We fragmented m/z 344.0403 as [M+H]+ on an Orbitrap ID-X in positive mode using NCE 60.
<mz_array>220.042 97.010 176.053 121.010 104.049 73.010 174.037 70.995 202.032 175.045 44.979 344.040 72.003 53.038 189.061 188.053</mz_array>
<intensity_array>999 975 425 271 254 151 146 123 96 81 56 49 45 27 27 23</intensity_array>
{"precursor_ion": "C17H14NO3S2+", "formula": "C17H13NO3S2", "rdbe": "12", "smiles": "c1(C)nc(-c2ccccc2)sc1C(=O)OCC(=O)c1cccs1"}
